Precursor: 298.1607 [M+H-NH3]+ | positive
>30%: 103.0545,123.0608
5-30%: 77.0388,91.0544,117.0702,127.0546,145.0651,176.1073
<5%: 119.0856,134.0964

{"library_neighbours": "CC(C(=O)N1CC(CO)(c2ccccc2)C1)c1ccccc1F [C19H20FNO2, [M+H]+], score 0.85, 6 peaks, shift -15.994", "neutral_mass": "314.1794", "formula": "C19H23FN2O", "fragments": "176.1073 C11H14NO+, 123.0608 C8H8F+, 117.0702 C9H9+, 103.0545 C8H7+, 91.0544 C7H7+", "diagnostic_ions": "91.0544 = benzyl/tropylium, 77.0388 = phenyl", "smiles": "CC(c1ccccc1F)N(C)C(=O)CCC(N)c1ccccc1", "instrument": "Bruker timsTOF Pro 2", "collision_energy": "40 eV", "ccs": "168.8"}
